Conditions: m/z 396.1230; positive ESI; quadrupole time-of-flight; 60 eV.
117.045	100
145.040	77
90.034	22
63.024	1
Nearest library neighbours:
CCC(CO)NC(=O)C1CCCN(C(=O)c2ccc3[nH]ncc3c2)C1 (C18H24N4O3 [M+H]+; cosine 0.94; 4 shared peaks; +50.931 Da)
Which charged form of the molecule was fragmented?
[M+H]+
State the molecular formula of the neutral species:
C20H18ClN5O2
How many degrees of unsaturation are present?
14
Any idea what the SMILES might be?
CCCN(Cc1nc2cc(Cl)ccc2c(=O)[nH]1)C(=O)c1ccn2ccnc2c1
